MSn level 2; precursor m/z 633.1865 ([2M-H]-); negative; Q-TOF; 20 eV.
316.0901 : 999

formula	C16H13F2N3O2
fragments	316.0901 C16H12F2N3O2-
